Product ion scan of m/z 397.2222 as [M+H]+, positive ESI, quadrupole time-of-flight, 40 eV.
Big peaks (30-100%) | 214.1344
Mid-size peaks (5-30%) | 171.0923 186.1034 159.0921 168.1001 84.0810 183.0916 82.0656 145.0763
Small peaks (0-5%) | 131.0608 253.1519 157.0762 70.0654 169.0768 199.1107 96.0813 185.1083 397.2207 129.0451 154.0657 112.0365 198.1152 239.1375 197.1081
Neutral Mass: 396.2137
Precursor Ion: C20H28F3N4O+
Formula: C20H27F3N4O
Smiles: CC(C)CN(CC(F)(F)F)C(=O)CN1CCCN(c2ccccc2C#N)CC1
